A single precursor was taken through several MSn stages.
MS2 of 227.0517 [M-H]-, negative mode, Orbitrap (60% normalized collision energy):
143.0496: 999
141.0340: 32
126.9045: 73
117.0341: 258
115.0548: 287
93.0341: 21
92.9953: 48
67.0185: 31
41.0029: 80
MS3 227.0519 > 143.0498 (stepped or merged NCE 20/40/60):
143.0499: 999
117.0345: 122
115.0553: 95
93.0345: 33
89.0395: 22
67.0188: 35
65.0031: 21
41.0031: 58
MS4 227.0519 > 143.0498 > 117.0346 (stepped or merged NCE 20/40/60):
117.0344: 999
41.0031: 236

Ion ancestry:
C11H9F2O3- -(CH2F2O2)-> C10H7O- -(C2H2)-> C8H5O-
formula: C11H10F2O3
smiles: O=C(O)C1Cc2ccccc2OC1C(F)F
